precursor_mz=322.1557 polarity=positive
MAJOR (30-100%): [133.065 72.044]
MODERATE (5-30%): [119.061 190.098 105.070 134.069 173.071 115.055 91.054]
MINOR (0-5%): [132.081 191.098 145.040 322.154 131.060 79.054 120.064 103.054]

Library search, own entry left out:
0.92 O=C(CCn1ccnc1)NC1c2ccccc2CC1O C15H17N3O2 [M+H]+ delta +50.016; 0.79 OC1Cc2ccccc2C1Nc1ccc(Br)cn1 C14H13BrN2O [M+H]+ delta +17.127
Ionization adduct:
[M+H]+
From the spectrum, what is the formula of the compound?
C19H19N3O2
Give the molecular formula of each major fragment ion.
133.065 C9H9O+; 119.061 C7H7N2+; 72.044 C3H6NO+
Canonical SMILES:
c1ccc2c(c1)C(NC(=O)CCn1cnc3ccccc31)C(O)C2
Record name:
3-(1H-1,3-benzodiazol-1-yl)-N-[(1S,2R)-2-hydroxy-2,3-dihydro-1H-inden-1-yl]propanamide
Instrument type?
Bruker timsTOF Pro 2
CE:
40 eV
Collision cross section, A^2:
174.0
